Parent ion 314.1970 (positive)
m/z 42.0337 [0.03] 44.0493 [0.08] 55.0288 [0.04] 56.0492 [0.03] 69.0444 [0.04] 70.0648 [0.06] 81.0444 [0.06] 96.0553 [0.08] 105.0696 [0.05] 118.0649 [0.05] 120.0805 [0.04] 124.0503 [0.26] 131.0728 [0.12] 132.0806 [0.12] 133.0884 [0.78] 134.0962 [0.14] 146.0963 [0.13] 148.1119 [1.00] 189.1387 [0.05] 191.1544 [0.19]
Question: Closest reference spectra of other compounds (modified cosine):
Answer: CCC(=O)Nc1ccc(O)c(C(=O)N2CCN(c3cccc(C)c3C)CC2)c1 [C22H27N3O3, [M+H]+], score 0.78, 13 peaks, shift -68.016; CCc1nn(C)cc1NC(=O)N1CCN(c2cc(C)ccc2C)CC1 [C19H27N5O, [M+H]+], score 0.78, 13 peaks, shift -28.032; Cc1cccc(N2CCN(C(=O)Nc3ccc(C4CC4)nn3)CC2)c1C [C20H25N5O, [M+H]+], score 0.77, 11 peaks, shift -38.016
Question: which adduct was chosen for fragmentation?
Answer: [M+H]+
Question: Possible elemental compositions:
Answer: C9H27N7O3S (+0.4 ppm), C13H28FNO6 (-1.1 ppm), C17H23N5O (-1.7 ppm), C9H25ClFN9 (-2.6 ppm), C14H29F2NO2S (+3.2 ppm); 8 CHNOPSFCl formulas within 5 ppm
Question: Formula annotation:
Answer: C17H23N5O
Question: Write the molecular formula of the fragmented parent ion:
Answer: C17H24N5O+
Question: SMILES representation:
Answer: Cc1cccc(N2CCN(C(=O)Nc3cnn(C)c3)CC2)c1C
Question: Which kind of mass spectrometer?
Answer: Orbitrap ID-X
Question: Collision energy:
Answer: NCE 60
